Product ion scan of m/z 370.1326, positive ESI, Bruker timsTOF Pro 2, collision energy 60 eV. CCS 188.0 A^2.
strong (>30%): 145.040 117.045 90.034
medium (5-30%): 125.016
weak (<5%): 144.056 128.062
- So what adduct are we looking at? [M+H]+
- Possible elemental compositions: C10H20F5N5O2S (-1.3 ppm), C16H13F2N9 (-2.4 ppm), C20H20ClN3O2 (+2.5 ppm), C13H24F5NOS2 (+9.1 ppm); 92 CHNOPSFCl formulas within 10 ppm
- Assigned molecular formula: C20H20ClN3O2
- Deduce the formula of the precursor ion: C20H21ClN3O2+
- Note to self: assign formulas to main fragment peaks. 145.040 C8H5N2O+, 144.056 C8H6N3+, 125.016 C7H6Cl+, 117.045 C7H5N2+
- How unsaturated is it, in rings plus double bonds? 12
- Predicted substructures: amide, benzene ring, pyrazole, aryl chloride
- Structure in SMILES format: O=C(NCC1(c2ccc(Cl)cc2)CCOCC1)c1cccc2cn[nH]c12
